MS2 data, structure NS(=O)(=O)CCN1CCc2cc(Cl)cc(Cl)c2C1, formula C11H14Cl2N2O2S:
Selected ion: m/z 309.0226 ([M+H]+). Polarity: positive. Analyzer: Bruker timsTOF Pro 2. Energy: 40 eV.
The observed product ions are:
high (over 30%) | 214.0191 [C10H10Cl2N+],120.0119 [C3H6NO2S+],228.0345 [C11H12Cl2N+]
mid (5 to 30%) | 178.0423 [C10H9ClN+],150.0233 [C9H7Cl+],184.9925 [C9H7Cl2+],151.0317,187.0086,149.0156 [C9H6Cl+],115.0548 [C9H7+],193.0654 [C11H12ClN+],137.0386,172.9930
CCS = 166.5
